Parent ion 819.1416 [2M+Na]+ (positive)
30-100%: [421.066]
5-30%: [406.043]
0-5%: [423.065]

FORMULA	C20H18N2O3S2
INSTRUMENT	Bruker timsTOF Pro 2
COLLISION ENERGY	20/40/60 eV combined
CCS	271.4
